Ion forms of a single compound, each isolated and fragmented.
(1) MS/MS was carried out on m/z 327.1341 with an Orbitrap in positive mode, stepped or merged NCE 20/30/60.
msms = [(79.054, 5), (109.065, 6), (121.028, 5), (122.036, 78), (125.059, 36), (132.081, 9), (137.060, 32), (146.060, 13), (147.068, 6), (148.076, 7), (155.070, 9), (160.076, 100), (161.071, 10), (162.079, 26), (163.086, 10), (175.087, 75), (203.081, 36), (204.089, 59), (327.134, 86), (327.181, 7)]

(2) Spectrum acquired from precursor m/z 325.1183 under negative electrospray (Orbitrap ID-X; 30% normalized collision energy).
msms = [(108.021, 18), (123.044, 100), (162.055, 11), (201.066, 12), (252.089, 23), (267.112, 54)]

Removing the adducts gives 326.1268 from 327.1341 as [M+H]+; 326.1256 from 325.1183 as [M-H]-.
{"formula": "C18H18N2O4", "fragments": "from the [M-H]- precursor, 267.112 C16H15N2O2-, 252.089 C15H12N2O2-, 201.066 C11H9N2O2-, 123.044 C7H7O2-, 108.021 C6H4O2-", "smiles": "COc1ccccc1OCC(=O)Nc1ccc2c(c1)CC(=O)N2C"}
